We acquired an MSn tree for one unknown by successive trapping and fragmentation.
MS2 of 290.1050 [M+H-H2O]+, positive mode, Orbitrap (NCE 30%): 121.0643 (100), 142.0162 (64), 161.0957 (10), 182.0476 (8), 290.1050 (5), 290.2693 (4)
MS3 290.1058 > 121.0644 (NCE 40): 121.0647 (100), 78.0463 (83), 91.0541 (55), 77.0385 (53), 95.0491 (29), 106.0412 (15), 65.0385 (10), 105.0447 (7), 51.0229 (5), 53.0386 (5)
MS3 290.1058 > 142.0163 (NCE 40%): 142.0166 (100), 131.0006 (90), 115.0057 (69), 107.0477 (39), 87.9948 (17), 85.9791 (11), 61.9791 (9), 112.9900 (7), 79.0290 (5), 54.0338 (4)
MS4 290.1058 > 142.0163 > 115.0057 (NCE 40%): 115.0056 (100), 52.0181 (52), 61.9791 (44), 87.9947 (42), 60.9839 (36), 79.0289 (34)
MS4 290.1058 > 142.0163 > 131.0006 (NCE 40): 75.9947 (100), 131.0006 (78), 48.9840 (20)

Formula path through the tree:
C15H17ClN3O+ -(C7H8ClN3)-> C8H9O+
C15H17ClN3O+ -(C10H12O)-> C5H5ClN3+ -(CHN)-> C4H4ClN2+
{"formula": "C15H18ClN3O2", "smiles": "COc1ccc(CC(C)(O)CNc2ncc(Cl)cn2)cc1"}
